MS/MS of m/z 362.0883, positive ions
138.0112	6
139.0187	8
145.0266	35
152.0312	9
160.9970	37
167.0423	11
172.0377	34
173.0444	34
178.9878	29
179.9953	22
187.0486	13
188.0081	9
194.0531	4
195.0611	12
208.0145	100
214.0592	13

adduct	[M+H]+
formula	C15H15ClF3N3O2
groups	aniline nitrogen; benzene ring; trifluoromethyl; aryl chloride
name	3-chloro-N-{[5-(oxan-4-yl)-1,2,4-oxadiazol-3-yl]methyl}-5-(trifluoromethyl)aniline
smiles	FC(F)(F)c1cc(Cl)cc(NCc2noc(C3CCOCC3)n2)c1
instrument	Bruker timsTOF Pro 2
collision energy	60 eV
ccs	174.7
